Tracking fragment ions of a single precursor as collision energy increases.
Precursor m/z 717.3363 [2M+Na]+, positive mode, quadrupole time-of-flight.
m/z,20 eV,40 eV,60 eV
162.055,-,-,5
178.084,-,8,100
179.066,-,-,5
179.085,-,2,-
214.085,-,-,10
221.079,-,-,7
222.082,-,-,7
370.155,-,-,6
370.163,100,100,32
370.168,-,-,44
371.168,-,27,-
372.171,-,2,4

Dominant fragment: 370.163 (C19H25NNaO5+) at low energy, 178.084 (C8H13NNaO2+) at high energy.
Neutral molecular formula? C19H25NO5. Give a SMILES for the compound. COc1cccc(C(C)(CC(=O)O)NC(=O)C2CC23CCOCC3)c1.
